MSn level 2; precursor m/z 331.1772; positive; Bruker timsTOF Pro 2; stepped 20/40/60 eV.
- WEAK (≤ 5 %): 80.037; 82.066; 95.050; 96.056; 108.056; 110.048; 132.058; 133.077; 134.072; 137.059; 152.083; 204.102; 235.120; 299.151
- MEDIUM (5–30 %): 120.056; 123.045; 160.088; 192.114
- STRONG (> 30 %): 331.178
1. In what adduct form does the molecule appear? [M+H]+
2. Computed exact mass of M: 330.1692
3. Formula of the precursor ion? C17H23N4O3+
4. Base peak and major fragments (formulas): 192.114 C10H14N3O+; 160.088 C9H10N3+; 152.083 C7H10N3O+; 123.045 C7H7O2+; 120.056 C6H6N3+
5. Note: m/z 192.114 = C10H14N3O+
6. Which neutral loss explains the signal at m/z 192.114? C7H9NO2
7. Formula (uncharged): C17H22N4O3
8. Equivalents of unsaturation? 9
9. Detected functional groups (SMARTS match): amide; methoxy; aniline nitrogen; pyrrolidine; furan; pyrimidine
10. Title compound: 3-ethyl-N-{[(2R,4R)-4-methoxy-1-(pyrimidin-4-yl)pyrrolidin-2-yl]methyl}furan-2-carboxamide
11. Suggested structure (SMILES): CCc1ccoc1C(=O)NCC1CC(OC)CN1c1ccncn1
